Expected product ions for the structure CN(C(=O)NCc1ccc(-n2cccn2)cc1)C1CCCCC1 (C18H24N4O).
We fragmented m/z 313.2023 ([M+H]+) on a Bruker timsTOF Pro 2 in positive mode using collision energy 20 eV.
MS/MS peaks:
83.0858 14 C6H11+
112.1132 4 C7H14N+
114.1285 20 C7H16N+
140.1077 41 C8H14NO+
145.0767 86 C9H9N2+
157.0767 100 C10H9N2+
169.1347 11 C9H17N2O+
200.0823 5 C11H10N3O+
231.1243 11 C12H15N4O+
313.2023 61 C18H25N4O+
Ion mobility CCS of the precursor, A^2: 183.6
